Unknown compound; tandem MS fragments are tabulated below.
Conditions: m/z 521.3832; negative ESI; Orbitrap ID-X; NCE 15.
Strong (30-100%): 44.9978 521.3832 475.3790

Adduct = [M+HCOO]-
Formula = C30H52O4
Groups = alcohol, steroid-type tetracycle, prenyl
Name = Protopanaxatriol
Smiles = CC(C)=CCCC(C)(O)C1CCC2(C)C1C(O)CC1C3(C)CCC(O)C(C)(C)C3C(O)CC12C
